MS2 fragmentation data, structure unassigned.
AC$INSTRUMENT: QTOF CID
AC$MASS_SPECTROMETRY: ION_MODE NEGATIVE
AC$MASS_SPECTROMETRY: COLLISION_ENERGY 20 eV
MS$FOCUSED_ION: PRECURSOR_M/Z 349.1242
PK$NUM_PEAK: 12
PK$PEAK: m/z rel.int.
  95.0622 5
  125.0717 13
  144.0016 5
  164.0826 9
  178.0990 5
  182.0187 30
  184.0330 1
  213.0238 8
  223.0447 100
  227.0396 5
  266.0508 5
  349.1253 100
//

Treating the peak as [M-H]- leaves a neutral of 349.1242 + 1.0073 = 350.1315 Da.
formula_candidates=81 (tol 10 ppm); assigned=C17H20ClFN4O; error=+1.5 ppm; rdbe=9
Subformula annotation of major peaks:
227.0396 C10H9ClFN2O-, loss of C7H10N2
223.0447 C11H9ClFN2-, loss of C6H10N2O
213.0238 C9H7ClFN2O-, loss of C8H12N2
182.0187 C9H6ClFN-, loss of C8H13N3O
178.0990 C9H12N3O-, loss of C8H7ClFN
164.0826 C8H10N3O-, loss of C9H9ClFN
144.0016 C6H4ClFN-, loss of C11H15N3O
125.0717 C6H9N2O-, loss of C11H10ClFN2
Taken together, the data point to Cc1[nH]nc(C(=O)N2CCN(c3ccc(Cl)c(F)c3)CC2C)c1C (C17H20ClFN4O).
